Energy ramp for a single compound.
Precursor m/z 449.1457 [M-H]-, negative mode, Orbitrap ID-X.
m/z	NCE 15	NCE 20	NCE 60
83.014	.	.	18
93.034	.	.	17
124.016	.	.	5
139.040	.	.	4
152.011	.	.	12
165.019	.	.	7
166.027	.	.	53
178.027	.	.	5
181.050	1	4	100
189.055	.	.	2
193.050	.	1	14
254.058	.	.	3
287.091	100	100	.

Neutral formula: C22H26O10. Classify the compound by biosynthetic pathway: Shikimates and Phenylpropanoids / Flavonoids. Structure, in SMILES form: c1c(O)cc(OC2OC(CO)C(O)C(O)C2O)c(C(=O)CCc2ccc(OC)cc2)c1O. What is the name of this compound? 4-Methoxyphlorizin.
